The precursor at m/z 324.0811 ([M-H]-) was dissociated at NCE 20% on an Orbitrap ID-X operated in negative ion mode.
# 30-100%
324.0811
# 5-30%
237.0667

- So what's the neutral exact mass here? 325.0885
- Candidate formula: C17H15N3O2S
- formula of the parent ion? C17H14N3O2S-
- Give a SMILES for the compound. CCc1nnc(NC(=O)c2ccc(Oc3ccccc3)cc2)s1
- Common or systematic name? N-(5-ethyl-1,3,4-thiadiazol-2-yl)-4-phenoxybenzamide
